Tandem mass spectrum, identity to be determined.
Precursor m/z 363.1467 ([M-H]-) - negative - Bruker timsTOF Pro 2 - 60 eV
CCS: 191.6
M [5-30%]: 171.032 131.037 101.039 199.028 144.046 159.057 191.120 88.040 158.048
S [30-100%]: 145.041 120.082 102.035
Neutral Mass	364.1535
Precursor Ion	C20H19N4O3-
Fragments	191.120 C11H15N2O-, 145.041 C8H5N2O-, 144.046 C9H6NO-, 120.082 C8H10N-, 102.035 C7H4N-, 101.039 C8H5-
Formula	C20H20N4O3
Rdbe	13
Groups	amide, benzene ring
Smiles	Cc1ccc(C)c(NC(=O)CN(C)C(=O)c2n[nH]c(=O)c3ccccc23)c1
